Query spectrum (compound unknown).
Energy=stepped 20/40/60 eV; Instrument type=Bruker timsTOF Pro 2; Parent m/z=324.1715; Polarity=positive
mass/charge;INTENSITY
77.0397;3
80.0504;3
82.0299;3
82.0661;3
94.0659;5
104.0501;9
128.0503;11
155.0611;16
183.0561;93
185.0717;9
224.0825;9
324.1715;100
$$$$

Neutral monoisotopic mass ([M+H]+): 324.1715 - 1.0073 = 323.1642 Da
The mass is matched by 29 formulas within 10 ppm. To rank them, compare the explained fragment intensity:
C19H21N3O2 +2.6 ppm, 100%
C9H19F2N9O2 +3.9 ppm, 88%
C14H22ClN7 +5.3 ppm, 88%
C10H23FN7O2P +2.3 ppm, 85%
C12H26FN5S2 +8.8 ppm, 75%
Result: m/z 82.0299 explained (C4H4NO+, C19H21N3O2); not explained (C14H22ClN7).
Final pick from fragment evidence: C19H21N3O2, at +2.6 ppm, RDBE 11.
Assigned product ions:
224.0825 C13H10N3O+, loss of C6H12O
185.0717 C11H9N2O+, loss of C8H13NO
183.0561 C11H7N2O+, loss of C8H15NO
155.0611 C10H7N2+, loss of C9H15NO2
104.0501 C7H6N+, loss of C12H16N2O2
Candidate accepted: O=C(c1cnc(-c2ccccc2)nc1)N(CC1CCOC1)C1CC1, C19H21N3O2.
Positional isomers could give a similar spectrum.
